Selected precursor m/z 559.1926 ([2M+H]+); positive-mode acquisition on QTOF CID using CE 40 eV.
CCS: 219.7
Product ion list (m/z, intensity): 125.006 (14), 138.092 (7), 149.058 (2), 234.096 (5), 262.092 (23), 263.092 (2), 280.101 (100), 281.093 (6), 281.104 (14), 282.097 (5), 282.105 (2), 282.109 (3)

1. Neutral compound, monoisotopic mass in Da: 279.0929
2. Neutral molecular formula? C14H17NO3S
3. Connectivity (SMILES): C1C2CCC(C(C(=O)O)C2)N1C(=O)c1cscc1C
